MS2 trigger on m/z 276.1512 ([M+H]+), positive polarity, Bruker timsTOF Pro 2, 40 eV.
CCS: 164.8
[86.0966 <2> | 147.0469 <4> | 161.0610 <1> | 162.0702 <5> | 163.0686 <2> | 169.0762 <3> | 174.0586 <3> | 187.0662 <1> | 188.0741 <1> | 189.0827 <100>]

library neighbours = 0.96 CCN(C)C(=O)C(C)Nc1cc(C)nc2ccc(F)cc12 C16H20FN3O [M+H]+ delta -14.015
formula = C15H18FN3O
groups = amide, benzene ring, pyridine, aryl fluoride
name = N-ethyl-2-[(7-fluoroquinolin-4-yl)amino]-N-methylpropanamide
smiles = C(C)(Nc1ccnc2cc(F)ccc12)C(=O)N(C)CC
